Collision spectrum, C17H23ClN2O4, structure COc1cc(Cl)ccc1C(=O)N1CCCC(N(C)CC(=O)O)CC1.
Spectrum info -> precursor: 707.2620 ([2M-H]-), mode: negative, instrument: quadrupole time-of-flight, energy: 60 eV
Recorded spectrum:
183.0085 2
196.0176 9 C9H7ClNO2-
250.0644 7 C13H13ClNO2-
293.1055 61 C15H18ClN2O2-
353.1275 100 C17H22ClN2O4-
